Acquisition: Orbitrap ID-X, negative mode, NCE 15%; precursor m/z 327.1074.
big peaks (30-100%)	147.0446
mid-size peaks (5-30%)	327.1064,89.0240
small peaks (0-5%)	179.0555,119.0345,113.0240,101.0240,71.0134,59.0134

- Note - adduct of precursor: [M-H]-
- If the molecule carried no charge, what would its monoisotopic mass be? 328.1158
- Annotated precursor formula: C15H19O8-
- Which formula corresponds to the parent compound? C15H20O8
- How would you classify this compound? Lipids and lipid-like molecules > Fatty Acyls > Fatty acyl glycosides
- Functional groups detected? ketone, phenol, alcohol, glycoside, benzene ring
- Predicted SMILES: O=C(CCOC1OC(CO)C(O)C(O)C1O)c1ccc(O)cc1
- Can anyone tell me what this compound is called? 1-(4-hydroxyphenyl)-3-[(2R,3R,4S,5S,6R)-3,4,5-trihydroxy-6-(hydroxymethyl)oxan-2-yl]oxypropan-1-one
